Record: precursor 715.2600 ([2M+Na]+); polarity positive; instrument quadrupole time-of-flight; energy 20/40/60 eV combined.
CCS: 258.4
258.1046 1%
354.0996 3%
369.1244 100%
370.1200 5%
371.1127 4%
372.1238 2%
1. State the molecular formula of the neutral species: C18H22N2O3S
2. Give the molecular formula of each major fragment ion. 369.1244 C18H22N2NaO3S+
